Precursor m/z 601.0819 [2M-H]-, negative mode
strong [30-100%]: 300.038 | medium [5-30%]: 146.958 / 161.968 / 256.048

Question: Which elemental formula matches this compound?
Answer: C12H15NO4S2
Question: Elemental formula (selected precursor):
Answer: C24H29N2O8S4-
Question: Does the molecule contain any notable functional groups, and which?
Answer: carboxylic acid; sulfonamide; piperidine; thiophene
Question: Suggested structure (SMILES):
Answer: c1ccc(S(=O)(=O)N2CCC3(CC2)CC3C(=O)O)s1
Question: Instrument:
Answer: Bruker timsTOF Pro 2
Question: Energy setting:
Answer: stepped 20/40/60 eV
Question: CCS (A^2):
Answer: 216.0
